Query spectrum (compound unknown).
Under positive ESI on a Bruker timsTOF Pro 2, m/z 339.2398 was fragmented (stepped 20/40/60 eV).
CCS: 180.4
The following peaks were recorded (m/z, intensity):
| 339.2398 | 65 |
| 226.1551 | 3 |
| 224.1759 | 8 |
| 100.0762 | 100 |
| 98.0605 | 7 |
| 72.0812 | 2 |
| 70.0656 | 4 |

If [M+H]+ is correct, the neutral compound is 339.2398 - 1.0073 = 338.2325 Da.
Mass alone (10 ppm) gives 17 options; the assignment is C17H30N4O3, error +2.2 ppm, RDBE 5.
Which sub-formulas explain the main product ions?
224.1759 C12H22N3O+, loss of C5H9NO2
100.0762 C5H10NO+, loss of C12H21N3O2; methylene-morpholinium
98.0605 C5H8NO+, loss of C12H23N3O2
70.0656 C4H8N+, loss of C13H23N3O3
Q: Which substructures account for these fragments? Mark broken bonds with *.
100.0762 *CN1CCOCC1
98.0605 *CN1CCOCC1
These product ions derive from O=C(CN1CCN(C(=O)CN2CCOCC2)CC1)N1CCCCC1, molecular formula C17H30N4O3.
